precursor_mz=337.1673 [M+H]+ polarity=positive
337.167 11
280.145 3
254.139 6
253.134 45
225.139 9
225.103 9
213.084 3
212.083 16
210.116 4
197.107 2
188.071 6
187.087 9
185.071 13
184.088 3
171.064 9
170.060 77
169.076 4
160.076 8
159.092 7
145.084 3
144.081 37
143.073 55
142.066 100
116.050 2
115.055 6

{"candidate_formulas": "C10H22FN8O2P (+3.8 ppm), C19H20N4O2 (+4.2 ppm), C16H30ClO3P (-6.2 ppm), C9H24N10S2 (-7.9 ppm), C13H25FN4O3S (-9.3 ppm); 40 CHNOPSFCl formulas within 10 ppm", "formula": "C19H20N4O2", "fragments": "253.134 C16H17N2O+; 170.060 C11H8NO+; 144.081 C10H10N+; 143.073 C10H9N+; 142.066 C10H8N+", "smiles": "Cc1cc(C(=O)N2CCCCC2c2noc(C)n2)c2ccccc2n1", "name": "2-methyl-4-[2-(5-methyl-1,2,4-oxadiazol-3-yl)piperidine-1-carbonyl]quinoline", "instrument": "Bruker timsTOF Pro 2", "collision_energy": "40 eV"}
